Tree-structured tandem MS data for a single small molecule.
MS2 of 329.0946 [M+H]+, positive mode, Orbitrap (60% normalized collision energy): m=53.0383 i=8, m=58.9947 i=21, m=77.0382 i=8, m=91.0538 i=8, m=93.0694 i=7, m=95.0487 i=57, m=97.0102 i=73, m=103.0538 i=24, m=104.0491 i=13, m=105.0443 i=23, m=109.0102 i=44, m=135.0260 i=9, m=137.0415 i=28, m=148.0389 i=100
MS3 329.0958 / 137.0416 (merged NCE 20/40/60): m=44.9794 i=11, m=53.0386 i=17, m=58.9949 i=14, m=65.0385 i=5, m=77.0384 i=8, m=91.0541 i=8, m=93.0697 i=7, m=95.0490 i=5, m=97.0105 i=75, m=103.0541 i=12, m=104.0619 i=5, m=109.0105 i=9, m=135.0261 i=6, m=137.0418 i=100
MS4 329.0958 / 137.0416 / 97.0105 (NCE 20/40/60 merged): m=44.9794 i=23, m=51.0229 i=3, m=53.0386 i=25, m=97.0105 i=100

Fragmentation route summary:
C17H17N2O3S+, minus C9H8N2O3 gives C8H9S+, minus C3H4 gives C5H5S+
What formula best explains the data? C17H16N2O3S. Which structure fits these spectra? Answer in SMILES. O=C(Cn1c(=O)oc2ccccc21)NCC1(c2ccsc2)CC1.
